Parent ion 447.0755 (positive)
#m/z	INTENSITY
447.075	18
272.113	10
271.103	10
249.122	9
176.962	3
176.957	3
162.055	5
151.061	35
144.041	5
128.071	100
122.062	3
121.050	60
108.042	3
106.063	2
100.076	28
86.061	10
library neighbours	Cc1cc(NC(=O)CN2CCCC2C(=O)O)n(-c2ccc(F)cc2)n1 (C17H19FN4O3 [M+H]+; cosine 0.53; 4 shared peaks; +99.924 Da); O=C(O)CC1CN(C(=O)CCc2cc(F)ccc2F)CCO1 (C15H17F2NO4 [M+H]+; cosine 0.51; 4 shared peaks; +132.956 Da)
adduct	[M+Na]+
formula	C19H21ClN2O5S
diagnostic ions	100.076 = methylene-morpholinium
smiles	c1(OCC(=O)N2CCOCC2)ccc(N(C)S(=O)(=O)c2ccc(Cl)cc2)cc1
instrument	Bruker timsTOF Pro 2
collision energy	40 eV
ccs	202.3
